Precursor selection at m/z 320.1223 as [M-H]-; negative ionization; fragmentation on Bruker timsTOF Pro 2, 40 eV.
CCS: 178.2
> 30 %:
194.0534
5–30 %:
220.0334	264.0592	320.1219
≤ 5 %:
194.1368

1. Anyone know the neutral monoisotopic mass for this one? 321.1289
2. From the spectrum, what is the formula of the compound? C16H17F2N3O2
3. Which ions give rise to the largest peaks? 264.0592 C12H8F2N3O2-, 220.0334 C10H4F2N3O-, 194.0534 C9H6F2N3-
4. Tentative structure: c1(F)c(F)cccc1-c1cc(NC(=O)C2CCC(C)(C)O2)[nH]n1
